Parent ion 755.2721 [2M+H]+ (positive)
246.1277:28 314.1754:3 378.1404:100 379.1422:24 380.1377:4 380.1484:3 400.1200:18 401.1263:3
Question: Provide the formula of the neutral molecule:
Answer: C17H20FN5O2S
Question: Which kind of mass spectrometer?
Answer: Bruker timsTOF Pro 2
Question: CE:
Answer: 60 eV
Question: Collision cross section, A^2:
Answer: 262.1
